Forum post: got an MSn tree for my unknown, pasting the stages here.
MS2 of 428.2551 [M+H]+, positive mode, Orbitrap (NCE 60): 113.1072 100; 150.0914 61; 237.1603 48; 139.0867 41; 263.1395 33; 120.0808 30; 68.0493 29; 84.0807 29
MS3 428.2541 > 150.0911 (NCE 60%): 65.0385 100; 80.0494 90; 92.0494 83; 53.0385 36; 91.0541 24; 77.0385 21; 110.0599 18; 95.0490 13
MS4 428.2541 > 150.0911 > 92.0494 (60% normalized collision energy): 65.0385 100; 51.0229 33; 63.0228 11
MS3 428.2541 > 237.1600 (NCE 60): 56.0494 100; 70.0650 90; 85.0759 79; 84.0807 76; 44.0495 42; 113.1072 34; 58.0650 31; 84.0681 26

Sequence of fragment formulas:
C24H34N3O4+ -(C15H22N2O3)-> C9H12NO+ -(C3H6O)-> C6H6N+
C24H34N3O4+ -(C11H13NO2)-> C13H21N2O2+
Q: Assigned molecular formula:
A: C24H33N3O4
Q: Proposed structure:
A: COc1ccccc1OCCN1CCN(C(=O)CC2(n3cccc3)CCOCC2)CC1
Q: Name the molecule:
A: EiM08-39186
